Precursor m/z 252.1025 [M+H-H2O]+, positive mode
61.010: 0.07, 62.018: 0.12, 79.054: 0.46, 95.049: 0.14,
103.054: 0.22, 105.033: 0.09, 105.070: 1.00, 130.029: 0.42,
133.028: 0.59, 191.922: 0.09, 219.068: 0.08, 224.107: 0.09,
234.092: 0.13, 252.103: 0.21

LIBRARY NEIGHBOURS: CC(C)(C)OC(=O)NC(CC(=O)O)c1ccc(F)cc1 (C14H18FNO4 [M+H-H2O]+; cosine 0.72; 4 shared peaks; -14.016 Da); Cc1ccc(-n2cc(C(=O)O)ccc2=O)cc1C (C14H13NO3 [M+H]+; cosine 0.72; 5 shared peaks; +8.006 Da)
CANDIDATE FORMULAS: C9H15N7OS (-0.3 ppm), C11H18F3NOS (-1.2 ppm), C10H21Cl2N3O (-1.4 ppm), C16H15NO3 (+2.2 ppm), C8H19N3O5S (+4.6 ppm); 10 CHNOPSFCl formulas within 5 ppm
FORMULA: C16H15NO3
CLASS: Benzenoids > Benzene and substituted derivatives > Anilides
SMILES: Cc1cccc(C)c1NC(=O)c1ccccc1C(=O)O
NAME: Ftaxilide
INSTRUMENT: Orbitrap ID-X
COLLISION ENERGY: NCE 45
